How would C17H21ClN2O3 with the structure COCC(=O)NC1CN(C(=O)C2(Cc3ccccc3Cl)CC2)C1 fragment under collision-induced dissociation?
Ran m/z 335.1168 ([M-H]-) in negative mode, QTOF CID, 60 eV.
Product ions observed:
high (> 30 %): 117.022; 185.048 | mid (5–30 %): 67.019 [C4H3O-]; 88.040 [C3H6NO2-]; 114.054; 201.044 | low (≤ 5 %): 135.032; 201.039
